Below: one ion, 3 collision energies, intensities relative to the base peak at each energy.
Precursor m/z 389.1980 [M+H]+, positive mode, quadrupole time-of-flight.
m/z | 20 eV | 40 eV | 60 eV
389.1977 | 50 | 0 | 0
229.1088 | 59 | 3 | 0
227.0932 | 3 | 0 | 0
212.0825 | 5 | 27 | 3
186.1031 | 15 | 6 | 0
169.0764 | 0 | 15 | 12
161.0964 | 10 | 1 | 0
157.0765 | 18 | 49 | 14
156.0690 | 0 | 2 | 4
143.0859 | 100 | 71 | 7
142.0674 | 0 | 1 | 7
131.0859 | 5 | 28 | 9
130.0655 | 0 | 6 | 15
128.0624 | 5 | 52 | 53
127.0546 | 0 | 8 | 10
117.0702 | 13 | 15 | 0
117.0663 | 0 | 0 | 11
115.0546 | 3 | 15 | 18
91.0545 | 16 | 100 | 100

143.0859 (C11H11+) rules the low-energy spectrum, and 91.0545 (C7H7+) rules the high-energy one.
{"formula": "C23H24N4O2", "smiles": "O=C(NC(c1ccccc1)C1CCOC1)N1Cc2cnn(-c3ccccc3)c2C1"}
